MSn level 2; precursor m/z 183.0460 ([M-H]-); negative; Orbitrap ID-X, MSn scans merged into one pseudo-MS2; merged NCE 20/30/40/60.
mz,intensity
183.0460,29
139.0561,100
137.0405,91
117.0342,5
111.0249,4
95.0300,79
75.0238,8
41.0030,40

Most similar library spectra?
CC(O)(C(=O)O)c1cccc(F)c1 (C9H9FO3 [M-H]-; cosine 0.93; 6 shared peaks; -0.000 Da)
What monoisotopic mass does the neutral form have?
184.0536
Formula:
C9H9FO3
NEUTRAL_LOSSES:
CO2 (carbon dioxide) to 139.0561; CH2O2 (formic acid (or H2O + CO)) to 137.0405
Deduced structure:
CC(O)(C(=O)O)c1ccc(F)cc1
